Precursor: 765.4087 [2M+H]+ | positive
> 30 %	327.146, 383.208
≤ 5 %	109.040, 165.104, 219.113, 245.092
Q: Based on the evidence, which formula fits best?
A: C21H26N4O3
Q: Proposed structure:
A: Cc1c(C(=O)N2CCc3c(cccc3N3CCOC3=O)C2)cnn1C(C)(C)C
Q: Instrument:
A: Bruker timsTOF Pro 2
Q: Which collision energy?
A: 40 eV
Q: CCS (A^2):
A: 269.9
